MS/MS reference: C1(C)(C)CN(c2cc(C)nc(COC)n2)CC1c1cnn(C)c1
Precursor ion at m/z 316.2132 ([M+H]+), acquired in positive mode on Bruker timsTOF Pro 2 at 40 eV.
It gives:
[107.061 0.29];
[135.090 0.23];
[166.098 0.28];
[178.135 0.65];
[187.100 0.23];
[284.188 0.27];
[316.214 1.00]
Ion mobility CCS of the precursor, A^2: 184.1
